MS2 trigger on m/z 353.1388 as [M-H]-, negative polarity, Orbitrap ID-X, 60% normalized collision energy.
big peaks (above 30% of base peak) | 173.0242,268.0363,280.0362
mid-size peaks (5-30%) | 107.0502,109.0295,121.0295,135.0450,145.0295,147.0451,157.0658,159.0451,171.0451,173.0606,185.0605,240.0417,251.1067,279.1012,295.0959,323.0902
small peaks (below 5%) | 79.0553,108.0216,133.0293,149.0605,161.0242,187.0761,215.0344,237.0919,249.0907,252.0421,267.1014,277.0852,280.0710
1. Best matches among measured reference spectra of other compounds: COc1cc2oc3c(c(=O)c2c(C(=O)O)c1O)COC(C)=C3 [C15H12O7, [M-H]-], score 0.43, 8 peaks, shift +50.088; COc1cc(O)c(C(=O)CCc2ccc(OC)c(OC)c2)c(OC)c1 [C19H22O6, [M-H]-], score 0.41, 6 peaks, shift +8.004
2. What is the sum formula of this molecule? C21H22O5
3. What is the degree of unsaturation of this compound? 11
4. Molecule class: Phenylpropanoids and polyketides / 2-arylbenzofuran flavonoids
5. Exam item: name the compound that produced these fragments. Gancaonin I
6. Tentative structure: C(C=C(C)C)c1c(OC)cc2oc(-c3ccc(O)cc3O)cc2c1OC
7. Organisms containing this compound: Glycyrrhiza uralensis
